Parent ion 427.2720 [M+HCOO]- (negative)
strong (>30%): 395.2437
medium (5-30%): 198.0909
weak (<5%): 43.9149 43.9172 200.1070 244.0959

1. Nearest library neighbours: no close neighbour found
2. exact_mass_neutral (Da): 382.2733
3. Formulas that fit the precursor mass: C23H34N4O (+1.4 ppm), C23H42S2 (+2.6 ppm), C15H38N6O3S (+3.1 ppm); 13 CHNOPSFCl formulas within 5 ppm
4. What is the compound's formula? C23H34N4O
5. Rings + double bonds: 9
6. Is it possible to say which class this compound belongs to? Substituted pyrroles
7. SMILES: CCN1CCN(CCCNC(=O)c2cc(-c3ccc(C)c(C)c3)[nH]c2C)CC1
8. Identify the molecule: 5-(3,4-dimethylphenyl)-N-[3-(4-ethylpiperazin-1-yl)propyl]-2-methyl-1H-pyrrole-3-carboxamide
9. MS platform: Orbitrap ID-X
10. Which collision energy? 30% (normalized)
